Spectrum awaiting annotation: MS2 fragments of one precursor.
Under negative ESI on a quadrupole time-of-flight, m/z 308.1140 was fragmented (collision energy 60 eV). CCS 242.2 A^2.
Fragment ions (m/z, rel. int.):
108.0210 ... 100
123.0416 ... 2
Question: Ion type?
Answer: [M-H]-
Question: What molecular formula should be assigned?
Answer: C15H19NO6
Question: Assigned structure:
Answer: c1(OC)ccccc1OCCC(=O)N1CCOCC1C(=O)O
Question: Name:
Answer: 4-[3-(2-methoxyphenoxy)propanoyl]morpholine-3-carboxylic acid
